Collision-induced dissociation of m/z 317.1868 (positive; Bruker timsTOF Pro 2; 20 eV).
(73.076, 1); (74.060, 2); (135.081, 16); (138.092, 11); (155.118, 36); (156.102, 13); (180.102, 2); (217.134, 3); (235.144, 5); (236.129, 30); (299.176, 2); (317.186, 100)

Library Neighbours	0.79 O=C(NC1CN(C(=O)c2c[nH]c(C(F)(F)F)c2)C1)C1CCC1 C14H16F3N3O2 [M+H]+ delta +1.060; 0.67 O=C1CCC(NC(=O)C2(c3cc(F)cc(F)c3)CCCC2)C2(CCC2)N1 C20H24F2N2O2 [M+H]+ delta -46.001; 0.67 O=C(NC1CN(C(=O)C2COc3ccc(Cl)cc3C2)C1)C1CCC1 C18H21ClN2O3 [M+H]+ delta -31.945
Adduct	[M+H]+
Candidate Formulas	C18H24N2O3 (+2.6 ppm), C15H28ClF3O (+4.6 ppm), C16H21FN6 (-5.2 ppm); 24 CHNOPSFCl formulas within 10 ppm
Formula	C18H24N2O3
Fragments	235.144 C13H19N2O2+, 155.118 C8H15N2O+, 138.092 C8H12NO+, 135.081 C9H11O+
Smiles	COc1ccc(C)cc1CC(=O)N1CC(NC(=O)C2CCC2)C1
Name	N-{1-[2-(2-methoxy-5-methylphenyl)acetyl]azetidin-3-yl}cyclobutanecarboxamide
